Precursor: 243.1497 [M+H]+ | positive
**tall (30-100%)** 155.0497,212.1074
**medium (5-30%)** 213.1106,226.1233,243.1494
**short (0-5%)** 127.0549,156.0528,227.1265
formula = C15H18N2O
fragments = 226.1233 C15H16NO+; 212.1074 C14H14NO+; 155.0497 C11H7O+
neutral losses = H3N (ammonia) to 226.1233, CH5N (methylamine) to 212.1074
smiles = CC(CN)N(C)C(=O)c1ccc2ccccc2c1
instrument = Bruker timsTOF Pro 2
collision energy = 20 eV
